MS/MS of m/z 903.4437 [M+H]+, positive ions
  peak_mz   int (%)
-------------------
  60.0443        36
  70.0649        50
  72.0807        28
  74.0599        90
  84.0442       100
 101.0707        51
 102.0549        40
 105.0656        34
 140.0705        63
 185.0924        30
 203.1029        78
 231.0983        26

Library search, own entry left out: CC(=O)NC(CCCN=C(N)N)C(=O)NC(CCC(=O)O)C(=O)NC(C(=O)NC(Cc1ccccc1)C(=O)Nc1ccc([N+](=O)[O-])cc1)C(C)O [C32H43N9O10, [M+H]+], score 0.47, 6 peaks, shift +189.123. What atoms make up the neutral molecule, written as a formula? C37H62N10O16. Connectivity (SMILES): CC(NC(=O)C1CCCN1C(=O)C(C)NC(=O)C(NC(=O)C(CCC(N)=O)NC(=O)C(CO)NC(=O)C(NC(=O)C(CCC(=O)O)NC(=O)C(N)C(C)O)C(C)O)C(C)C)C(=O)O. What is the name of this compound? Rhodopsin Epitope Tag. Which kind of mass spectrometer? Orbitrap ID-X. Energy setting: NCE 60.
